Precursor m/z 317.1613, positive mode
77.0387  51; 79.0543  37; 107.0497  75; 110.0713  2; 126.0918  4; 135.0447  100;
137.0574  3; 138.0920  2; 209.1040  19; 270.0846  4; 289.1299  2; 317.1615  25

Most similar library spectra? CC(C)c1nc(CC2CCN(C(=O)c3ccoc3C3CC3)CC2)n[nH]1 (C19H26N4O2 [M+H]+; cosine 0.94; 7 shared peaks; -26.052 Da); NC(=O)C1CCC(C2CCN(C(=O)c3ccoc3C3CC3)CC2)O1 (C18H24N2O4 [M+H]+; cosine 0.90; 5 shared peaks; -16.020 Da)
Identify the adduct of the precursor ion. [M+H]+
Possible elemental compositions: C16H20N4O3 (+1.5 ppm), C14H22F2N4S (+2.2 ppm), C11H21ClN8O (+4.2 ppm), C9H17FN10O2 (+6.4 ppm), C11H26F2N4S2 (-8.5 ppm); 36 CHNOPSFCl formulas within 10 ppm
Determine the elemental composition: C16H20N4O3
SMILES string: COC1CN(C(=O)c2ccoc2C2CC2)CC1c1cn(C)nn1
Which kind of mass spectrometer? Bruker timsTOF Pro 2
Which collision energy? 20/40/60 eV combined
CCS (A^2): 172.9
